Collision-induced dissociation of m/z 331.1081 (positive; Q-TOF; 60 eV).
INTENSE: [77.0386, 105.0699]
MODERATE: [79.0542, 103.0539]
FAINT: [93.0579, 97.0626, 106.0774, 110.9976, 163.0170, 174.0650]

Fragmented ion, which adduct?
[M+Na]+
What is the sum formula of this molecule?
C15H20N2O3S
Any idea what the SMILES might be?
c1cccc(CS(=O)(=O)Cc2noc(C(C)(C)C)n2)c1C
